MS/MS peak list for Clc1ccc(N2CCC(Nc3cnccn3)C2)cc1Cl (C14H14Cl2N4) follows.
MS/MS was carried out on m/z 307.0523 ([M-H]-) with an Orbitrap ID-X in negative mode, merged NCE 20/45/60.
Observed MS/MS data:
30-100%: 94.041 [C4H4N3-] 307.052 [C14H13Cl2N4-]
5-30%: 93.045 [C5H5N2-] 132.056 [C7H6N3-] 134.072 [C7H8N3-] 159.972 [C6H4Cl2N-] 183.972 [C8H4Cl2N-]
0-5%: 67.030 107.061 [C6H7N2-] 173.988 [C7H6Cl2N-] 305.036
